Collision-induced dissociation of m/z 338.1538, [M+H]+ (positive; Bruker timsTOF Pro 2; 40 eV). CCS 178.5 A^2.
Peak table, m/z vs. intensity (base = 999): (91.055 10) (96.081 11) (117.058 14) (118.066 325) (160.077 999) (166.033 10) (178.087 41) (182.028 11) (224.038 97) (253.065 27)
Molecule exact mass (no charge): 337.1460
Parent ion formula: C16H24N3O3S+
Which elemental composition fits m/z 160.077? C10H10NO+
Suggest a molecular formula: C16H23N3O3S
What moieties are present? amide; primary amine; sulfonamide; benzene ring; piperidine
SMILES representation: CC(=O)N1CCc2ccc(S(=O)(=O)N3CCC(N)CC3C)cc21
What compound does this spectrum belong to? 1-{6-[(4-amino-2-methylpiperidin-1-yl)sulfonyl]-2,3-dihydro-1H-indol-1-yl}ethan-1-one
